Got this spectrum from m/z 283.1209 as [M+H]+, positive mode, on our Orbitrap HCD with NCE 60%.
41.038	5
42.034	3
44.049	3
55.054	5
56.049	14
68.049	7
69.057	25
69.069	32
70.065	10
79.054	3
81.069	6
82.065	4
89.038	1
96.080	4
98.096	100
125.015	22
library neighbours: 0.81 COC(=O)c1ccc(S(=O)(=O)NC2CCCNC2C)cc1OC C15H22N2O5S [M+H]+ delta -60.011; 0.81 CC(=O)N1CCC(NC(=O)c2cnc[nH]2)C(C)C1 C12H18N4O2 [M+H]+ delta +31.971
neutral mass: 282.1135
candidate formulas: C11H22O6S (-0.3 ppm), C14H19ClN2O2 (+0.4 ppm), C10H17F3N4S (+3.6 ppm); 12 CHNOPSFCl formulas within 5 ppm
formula: C14H19ClN2O2
precursor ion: C14H20ClN2O2+
fragments: 125.015 C7H6Cl+, 98.096 C6H12N+, 69.069 C5H9+, 69.057 C4H7N+, 56.049 C3H6N+
smiles: CCC1(O)CCN(C(=O)NCc2cccc(Cl)c2)C1
